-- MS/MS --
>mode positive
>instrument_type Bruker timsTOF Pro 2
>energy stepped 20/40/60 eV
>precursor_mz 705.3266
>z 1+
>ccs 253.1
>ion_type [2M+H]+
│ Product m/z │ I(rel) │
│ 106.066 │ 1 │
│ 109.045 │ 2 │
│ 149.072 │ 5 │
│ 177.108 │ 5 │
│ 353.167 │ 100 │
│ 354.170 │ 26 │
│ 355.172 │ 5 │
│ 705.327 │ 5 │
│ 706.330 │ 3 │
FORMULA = C21H21FN2O2
NAME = 1-(3-fluorophenyl)-N-(3-oxo-2,3-dihydro-1H-isoindol-5-yl)cyclohexane-1-carboxamide
SMILES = O=C1NCc2ccc(NC(=O)C3(c4cccc(F)c4)CCCCC3)cc21
